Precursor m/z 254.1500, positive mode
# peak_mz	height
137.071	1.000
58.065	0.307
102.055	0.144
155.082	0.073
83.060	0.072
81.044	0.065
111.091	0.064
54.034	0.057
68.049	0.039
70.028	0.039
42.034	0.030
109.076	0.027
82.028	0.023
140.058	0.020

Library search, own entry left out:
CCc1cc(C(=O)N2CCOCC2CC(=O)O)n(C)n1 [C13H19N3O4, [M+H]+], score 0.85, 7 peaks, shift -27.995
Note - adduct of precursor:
[M+H]+
Neutral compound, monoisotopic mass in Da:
253.1426
Candidate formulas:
C12H19N3O3 (+0.3 ppm), C10H21F2N3S (+1.2 ppm), C7H20ClN7O (+3.7 ppm), C9H20FN3O4 (-4.2 ppm)
Neutral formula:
C12H19N3O3
Top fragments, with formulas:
137.071 C7H9N2O+, 111.091 C6H11N2+, 102.055 C4H8NO2+, 83.060 C4H7N2+, 81.044 C4H5N2+, 68.049 C4H6N+, 58.065 C3H8N+, 54.034 C3H4N+
Substructure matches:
carboxylic acid, amide, pyrazole
Give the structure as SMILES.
CCc1cc(C(=O)N(CC)CCC(=O)O)n(C)n1
Which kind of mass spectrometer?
Orbitrap ID-X
CE:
NCE 60%
